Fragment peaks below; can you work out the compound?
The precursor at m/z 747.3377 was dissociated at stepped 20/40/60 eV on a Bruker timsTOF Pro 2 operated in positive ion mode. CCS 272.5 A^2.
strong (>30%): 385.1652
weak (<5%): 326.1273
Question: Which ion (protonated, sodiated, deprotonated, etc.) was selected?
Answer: [2M+Na]+
Question: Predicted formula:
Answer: C21H22N4O2
Question: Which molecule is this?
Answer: N-(1-benzyl-1H-pyrazol-5-yl)-3-acetamido-3-phenylpropanamide
Question: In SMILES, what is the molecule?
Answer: CC(=O)NC(CC(=O)Nc1ccnn1Cc1ccccc1)c1ccccc1
